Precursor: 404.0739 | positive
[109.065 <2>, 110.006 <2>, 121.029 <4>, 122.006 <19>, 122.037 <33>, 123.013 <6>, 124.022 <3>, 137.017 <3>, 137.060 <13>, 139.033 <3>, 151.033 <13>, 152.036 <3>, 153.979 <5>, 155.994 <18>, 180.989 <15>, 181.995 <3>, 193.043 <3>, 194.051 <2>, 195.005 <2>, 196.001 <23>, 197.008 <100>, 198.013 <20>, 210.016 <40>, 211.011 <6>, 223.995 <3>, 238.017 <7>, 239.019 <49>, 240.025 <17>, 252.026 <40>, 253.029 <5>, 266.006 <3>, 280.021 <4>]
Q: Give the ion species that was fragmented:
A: [M+H]+
Q: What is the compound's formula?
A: C18H17N3O4S2
Q: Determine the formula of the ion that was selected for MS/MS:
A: C18H18N3O4S2+
Q: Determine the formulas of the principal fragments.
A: 280.021 C11H10N3O2S2+, 252.026 C10H10N3OS2+, 210.016 C8H8N3S2+, 196.001 C7H6N3S2+, 180.989 C7H5N2S2+, 137.060 C8H9O2+, 121.029 C7H5O2+
Q: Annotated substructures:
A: amide; methoxy; benzene ring; thiophene; thiazole
Q: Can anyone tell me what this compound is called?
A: N-[5-acetamido-4-(thiophen-2-yl)-1,3-thiazol-2-yl]-2-(2-methoxyphenoxy)acetamide
Q: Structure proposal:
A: COc1ccccc1OCC(=O)Nc1nc(-c2cccs2)c(NC(C)=O)s1
Q: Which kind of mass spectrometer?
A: Bruker timsTOF Pro 2
Q: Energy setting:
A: 40 eV
Q: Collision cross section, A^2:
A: 194.3
